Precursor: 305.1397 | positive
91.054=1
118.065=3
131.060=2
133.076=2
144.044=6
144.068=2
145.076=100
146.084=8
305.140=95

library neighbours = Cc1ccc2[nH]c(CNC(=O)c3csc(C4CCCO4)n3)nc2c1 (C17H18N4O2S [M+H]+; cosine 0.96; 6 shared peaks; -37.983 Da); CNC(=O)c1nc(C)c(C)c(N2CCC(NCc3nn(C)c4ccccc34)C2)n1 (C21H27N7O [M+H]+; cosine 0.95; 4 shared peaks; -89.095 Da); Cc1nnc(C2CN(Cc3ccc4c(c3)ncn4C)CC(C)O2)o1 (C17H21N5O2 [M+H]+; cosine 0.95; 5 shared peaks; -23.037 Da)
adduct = [M+H]+
candidate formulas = C18H16N4O (0.0 ppm), C10H17F5N4O (+0.6 ppm), C14H21FO6 (+0.7 ppm), C10H20N6O3S (+2.2 ppm), C7H19ClF2N8O (-4.7 ppm); 18 CHNOPSFCl formulas within 5 ppm
formula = C18H16N4O
smiles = Cn1cnc2cc(CNC(=O)c3ccc4cc[nH]c4c3)ccc21
name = N-[(1-METHYL-1H-1,3-BENZODIAZOL-5-YL)METHYL]-1H-INDOLE-6-CARBOXAMIDE
instrument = Orbitrap ID-X
collision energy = merged NCE 20/45/60
